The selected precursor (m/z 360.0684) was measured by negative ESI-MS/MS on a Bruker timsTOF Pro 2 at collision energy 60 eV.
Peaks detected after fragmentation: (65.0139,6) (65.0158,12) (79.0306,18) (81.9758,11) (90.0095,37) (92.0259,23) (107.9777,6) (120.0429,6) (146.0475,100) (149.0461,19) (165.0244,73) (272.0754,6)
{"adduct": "[M-H]-", "neutral_mass": "361.0764", "candidate_formulas": "C16H15F4NO2S (-0.8 ppm), C11H21FNO7PS (-1.0 ppm), C16H16ClN5OS (-2.0 ppm), C10H15ClF3N5O4 (-2.2 ppm), C11H13ClF5N5O (+7.7 ppm); 114 CHNOPSFCl formulas within 10 ppm", "formula": "C16H16ClN5OS", "groups": "amide, thioether, benzene ring, pyrazole, pyrimidine, aryl chloride", "smiles": "CC(Sc1ncnc2c1cnn2C)C(=O)NCc1ccc(Cl)cc1"}
